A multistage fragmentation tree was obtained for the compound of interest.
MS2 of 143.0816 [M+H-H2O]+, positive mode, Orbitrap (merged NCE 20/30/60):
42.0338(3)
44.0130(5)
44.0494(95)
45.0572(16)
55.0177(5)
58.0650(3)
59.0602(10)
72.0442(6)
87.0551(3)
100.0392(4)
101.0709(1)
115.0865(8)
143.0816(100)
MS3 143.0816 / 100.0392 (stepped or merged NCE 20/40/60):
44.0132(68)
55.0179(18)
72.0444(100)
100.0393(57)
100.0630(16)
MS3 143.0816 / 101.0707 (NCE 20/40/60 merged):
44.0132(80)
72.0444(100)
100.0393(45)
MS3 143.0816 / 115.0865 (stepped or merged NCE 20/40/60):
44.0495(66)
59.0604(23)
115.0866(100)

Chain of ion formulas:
C6H11N2O2+, minus C2H5N gives C4H6NO2+
C6H11N2O2+, minus C2H2O gives C4H9N2O+
C6H11N2O2+, minus CO gives C5H11N2O+
Question: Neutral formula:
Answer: C6H12N2O3
Question: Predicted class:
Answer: Fatty acids and conjugates
Question: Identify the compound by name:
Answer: Daminozide
Question: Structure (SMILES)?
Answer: O=C(CCC(=O)O)NN(C)C
